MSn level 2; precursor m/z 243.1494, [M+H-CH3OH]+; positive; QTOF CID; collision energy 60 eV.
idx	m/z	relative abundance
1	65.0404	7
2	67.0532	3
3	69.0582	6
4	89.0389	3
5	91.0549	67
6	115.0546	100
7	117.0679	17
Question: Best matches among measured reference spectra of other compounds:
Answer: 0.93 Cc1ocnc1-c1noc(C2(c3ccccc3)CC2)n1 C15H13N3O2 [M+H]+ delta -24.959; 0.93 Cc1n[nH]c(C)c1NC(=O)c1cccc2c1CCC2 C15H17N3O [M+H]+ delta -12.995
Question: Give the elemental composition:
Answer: C16H22N2O2
Question: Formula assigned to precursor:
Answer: C15H19N2O+
Question: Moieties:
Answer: methoxy, urea, benzene ring
Question: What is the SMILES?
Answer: COCC(NC(=O)NC1Cc2ccccc2C1)C1CC1
Question: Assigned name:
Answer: 3-(1-cyclopropyl-2-methoxyethyl)-1-(2,3-dihydro-1H-inden-2-yl)urea
